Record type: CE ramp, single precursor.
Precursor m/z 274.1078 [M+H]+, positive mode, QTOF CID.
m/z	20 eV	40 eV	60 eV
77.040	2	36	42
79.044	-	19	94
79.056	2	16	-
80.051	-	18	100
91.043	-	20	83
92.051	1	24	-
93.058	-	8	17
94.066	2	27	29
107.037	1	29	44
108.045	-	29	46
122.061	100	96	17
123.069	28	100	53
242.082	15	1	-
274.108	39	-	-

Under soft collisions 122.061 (C7H8NO+) leads; under hard collisions 80.051 (C5H6N+) leads.
Formula	C15H15NO4
Name	methyl 4-[(6-methoxypyridin-2-yl)methoxy]benzoate
Smiles	COC(=O)c1ccc(OCc2cccc(OC)n2)cc1
